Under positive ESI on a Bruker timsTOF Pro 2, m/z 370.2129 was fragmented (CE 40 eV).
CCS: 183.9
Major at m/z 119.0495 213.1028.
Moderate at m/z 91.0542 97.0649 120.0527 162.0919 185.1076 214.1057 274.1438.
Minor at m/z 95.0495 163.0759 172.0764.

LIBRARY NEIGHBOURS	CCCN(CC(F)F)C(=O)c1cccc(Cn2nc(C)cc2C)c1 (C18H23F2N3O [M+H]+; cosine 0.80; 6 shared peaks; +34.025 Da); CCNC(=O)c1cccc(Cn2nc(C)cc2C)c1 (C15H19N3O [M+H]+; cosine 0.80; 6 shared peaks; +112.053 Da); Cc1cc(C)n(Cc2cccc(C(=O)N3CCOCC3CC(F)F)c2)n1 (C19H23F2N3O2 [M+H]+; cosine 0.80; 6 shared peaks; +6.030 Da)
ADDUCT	[M+H]+
NEUTRAL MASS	369.2052
FORMULA	C21H27N3O3
DIAGNOSTIC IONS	91.0542 = benzyl/tropylium
SMILES	Cc1cc(C)n(Cc2cccc(C(=O)N3CCOC4(CCCOC4)C3)c2)n1
